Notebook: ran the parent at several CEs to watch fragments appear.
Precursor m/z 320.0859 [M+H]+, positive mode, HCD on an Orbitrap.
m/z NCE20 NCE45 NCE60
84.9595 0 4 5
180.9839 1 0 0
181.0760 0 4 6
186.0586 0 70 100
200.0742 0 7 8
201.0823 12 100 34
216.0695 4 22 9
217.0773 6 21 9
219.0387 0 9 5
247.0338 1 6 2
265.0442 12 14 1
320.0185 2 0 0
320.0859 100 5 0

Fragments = 265.0442 C12H10FN2O2S+; 201.0823 C12H10FN2+
Formula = C15H14FN3O2S
Smiles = CCC1=NS(=O)(=O)c2cccnc2N1c1ccc(F)c(C)c1
Name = 3-ETHYL-4-(4-FLUORO-3-METHYLPHENYL)-4H-PYRIDO[2,3-E][1,2,4]THIADIAZINE 1,1-DIOXIDE
